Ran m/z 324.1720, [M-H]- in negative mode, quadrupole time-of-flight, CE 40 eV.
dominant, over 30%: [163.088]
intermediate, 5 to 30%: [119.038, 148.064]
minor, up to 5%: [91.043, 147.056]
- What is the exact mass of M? 325.1790
- Formula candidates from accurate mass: C11H25ClFN7O (-0.1 ppm), C19H23N3O2 (+0.8 ppm), C11H28ClN7S (-7.0 ppm), C11H24FN5O5 (+9.6 ppm); 28 CHNOPSFCl formulas within 10 ppm
- Which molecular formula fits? C19H23N3O2
- Annotated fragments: 163.088 C9H11N2O-; 148.064 C8H8N2O-; 147.056 C8H7N2O-; 119.038 C7H5NO-; 91.043 C6H5N-
- Detected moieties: amide, aniline nitrogen, benzene ring
- SMILES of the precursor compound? CCc1ccccc1NCC(=O)Nc1ccc(C(=O)N(C)C)cc1
